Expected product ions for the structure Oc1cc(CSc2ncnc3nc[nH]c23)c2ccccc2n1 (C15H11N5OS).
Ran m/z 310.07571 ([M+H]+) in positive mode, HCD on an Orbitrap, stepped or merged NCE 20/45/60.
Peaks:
{"peaks": {"123.02372": 3, "126.07696": 8, "130.06495": 53, "133.06447": 3, "134.05843": 10, "152.01499": 6, "158.05980": 12, "159.06770": 14, "231.06655": 9, "248.09297": 5, "249.10102": 3, "258.07744": 4, "276.08787": 48, "277.09564": 6, "293.04899": 4, "310.07518": 100}}
